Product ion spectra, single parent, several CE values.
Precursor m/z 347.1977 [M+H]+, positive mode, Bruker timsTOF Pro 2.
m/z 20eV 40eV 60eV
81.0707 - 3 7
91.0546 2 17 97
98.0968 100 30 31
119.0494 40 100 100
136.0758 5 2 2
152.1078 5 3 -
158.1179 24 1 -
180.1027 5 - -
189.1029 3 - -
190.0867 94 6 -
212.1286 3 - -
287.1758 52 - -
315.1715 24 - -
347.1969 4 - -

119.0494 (C8H7O+) becomes the base peak at high energy, while 98.0968 (C6H12N+) holds that role at low energy.
1. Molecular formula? C19H26N2O4
2. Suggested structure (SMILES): Cc1ccccc1C(=O)NCCC(=O)NC1(C(=O)OC)CCCCC1
